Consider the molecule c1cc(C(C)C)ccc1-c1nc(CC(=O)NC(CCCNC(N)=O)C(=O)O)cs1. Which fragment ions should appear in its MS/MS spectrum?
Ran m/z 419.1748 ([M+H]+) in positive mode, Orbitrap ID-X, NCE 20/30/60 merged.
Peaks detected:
402.1482 21 C20H24N3O4S+
262.0892 9
244.0789 23 C14H14NOS+
243.0948 12 C14H15N2S+
216.0842 100 C13H14NS+
146.0961 15
70.9946 22
70.0648 16 C4H8N+
